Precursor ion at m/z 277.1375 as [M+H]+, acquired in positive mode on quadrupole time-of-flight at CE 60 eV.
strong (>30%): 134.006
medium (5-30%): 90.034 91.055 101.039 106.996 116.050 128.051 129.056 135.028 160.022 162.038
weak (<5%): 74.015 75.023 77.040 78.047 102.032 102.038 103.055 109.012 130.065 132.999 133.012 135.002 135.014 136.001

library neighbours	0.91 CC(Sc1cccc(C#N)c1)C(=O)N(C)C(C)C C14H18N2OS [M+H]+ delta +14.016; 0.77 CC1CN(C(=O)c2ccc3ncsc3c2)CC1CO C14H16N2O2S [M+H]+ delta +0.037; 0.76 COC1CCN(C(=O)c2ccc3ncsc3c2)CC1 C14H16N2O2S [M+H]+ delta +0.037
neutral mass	276.1296
formula	C15H20N2OS
fragments	160.022 C9H6NS+; 134.006 C7H4NS+; 106.996 C6H3S+
groups	amide; nitrile; thioether; benzene ring
smiles	CCC(C)(C)NC(=O)C(C)Sc1cccc(C#N)c1
